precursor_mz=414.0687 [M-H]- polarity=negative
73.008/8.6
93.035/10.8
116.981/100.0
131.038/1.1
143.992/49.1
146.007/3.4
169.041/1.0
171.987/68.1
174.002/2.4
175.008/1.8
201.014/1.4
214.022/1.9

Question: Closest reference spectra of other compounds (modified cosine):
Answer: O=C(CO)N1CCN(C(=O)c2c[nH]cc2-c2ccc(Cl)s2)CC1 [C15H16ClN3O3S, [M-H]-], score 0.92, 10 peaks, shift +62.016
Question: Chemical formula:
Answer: C20H18ClN3O3S
Question: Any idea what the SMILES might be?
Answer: O=C(Oc1ccccc1)N1CCN(C(=O)c2c[nH]cc2-c2ccc(Cl)s2)CC1
Question: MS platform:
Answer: Bruker timsTOF Pro 2
Question: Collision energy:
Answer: 60 eV
Question: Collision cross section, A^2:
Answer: 202.3
